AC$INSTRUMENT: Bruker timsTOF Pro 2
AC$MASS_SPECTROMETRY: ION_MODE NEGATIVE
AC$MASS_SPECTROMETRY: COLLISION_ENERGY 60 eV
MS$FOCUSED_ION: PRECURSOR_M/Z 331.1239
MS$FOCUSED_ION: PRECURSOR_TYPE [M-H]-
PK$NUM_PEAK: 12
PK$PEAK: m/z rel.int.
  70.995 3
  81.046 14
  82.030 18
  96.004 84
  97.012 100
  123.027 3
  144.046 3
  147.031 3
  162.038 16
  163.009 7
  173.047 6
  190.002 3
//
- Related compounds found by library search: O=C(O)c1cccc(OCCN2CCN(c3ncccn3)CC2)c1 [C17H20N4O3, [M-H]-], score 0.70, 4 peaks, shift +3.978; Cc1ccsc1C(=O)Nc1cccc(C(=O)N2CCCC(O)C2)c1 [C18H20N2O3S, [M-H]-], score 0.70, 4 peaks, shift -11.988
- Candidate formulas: C12H23ClF2N2O4 (-0.8 ppm), C16H20N4O2S (+1.4 ppm), C18H18F2N2O2 (-7.4 ppm), C12H26ClFN2O3S (-7.5 ppm), C16H17FN4O3 (+8.2 ppm); 63 CHNOPSFCl formulas within 10 ppm
- What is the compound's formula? C16H20N4O2S
- Peak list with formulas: 162.038 C9H8NS-, 97.012 C5H5S-, 96.004 C5H4S-, 82.030 C4H4NO-, 81.046 C4H5N2-
- Any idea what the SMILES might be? N1(C)C(=O)CCC(NC(=O)c2ccsc2C)C1c1ccnn1C
- Record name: 2-methyl-N-[(2R,3R)-1-methyl-2-(1-methyl-1H-pyrazol-5-yl)-6-oxopiperidin-3-yl]thiophene-3-carboxamide
